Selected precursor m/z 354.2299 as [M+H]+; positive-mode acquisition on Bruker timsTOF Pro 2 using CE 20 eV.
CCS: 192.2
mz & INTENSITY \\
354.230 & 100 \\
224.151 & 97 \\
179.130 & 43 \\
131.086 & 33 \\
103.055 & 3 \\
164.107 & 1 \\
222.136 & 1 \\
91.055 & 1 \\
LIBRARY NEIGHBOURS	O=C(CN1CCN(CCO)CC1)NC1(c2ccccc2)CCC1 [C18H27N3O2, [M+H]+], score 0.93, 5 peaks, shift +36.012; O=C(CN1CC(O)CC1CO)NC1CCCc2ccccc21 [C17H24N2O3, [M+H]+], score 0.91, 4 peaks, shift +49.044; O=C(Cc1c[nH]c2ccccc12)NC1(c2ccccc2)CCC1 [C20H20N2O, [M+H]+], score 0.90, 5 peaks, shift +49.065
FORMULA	C20H27N5O
FRAGMENTS	224.151 C10H18N5O+; 179.130 C9H15N4+; 131.086 C10H11+
NAME	2-[4-(5-methyl-1H-pyrazol-3-yl)piperazin-1-yl]-N-(1-phenylcyclobutyl)acetamide
SMILES	c1cccc(C2(NC(=O)CN3CCN(c4cc(C)[nH]n4)CC3)CCC2)c1
